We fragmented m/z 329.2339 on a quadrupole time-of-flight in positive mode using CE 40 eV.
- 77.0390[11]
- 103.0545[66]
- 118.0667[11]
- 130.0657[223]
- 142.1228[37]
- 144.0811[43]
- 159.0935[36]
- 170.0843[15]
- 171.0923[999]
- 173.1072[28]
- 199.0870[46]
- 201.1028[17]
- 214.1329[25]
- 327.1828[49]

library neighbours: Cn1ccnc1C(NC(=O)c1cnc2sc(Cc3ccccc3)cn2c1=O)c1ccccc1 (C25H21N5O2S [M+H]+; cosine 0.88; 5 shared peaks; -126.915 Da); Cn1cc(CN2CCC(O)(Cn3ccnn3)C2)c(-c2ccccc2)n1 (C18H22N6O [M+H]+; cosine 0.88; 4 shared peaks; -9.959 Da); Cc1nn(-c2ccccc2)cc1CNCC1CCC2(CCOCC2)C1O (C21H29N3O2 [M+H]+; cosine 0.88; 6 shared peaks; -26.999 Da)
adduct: [M+H]+
candidate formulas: C19H28N4O (+1.0 ppm), C9H26F2N10O (+2.2 ppm), C17H33N2O2P (-4.1 ppm); 15 CHNOPSFCl formulas within 10 ppm
formula: C19H28N4O
smiles: COC1CCN(CCNCc2cnc(C)n2-c2ccccc2)CC1
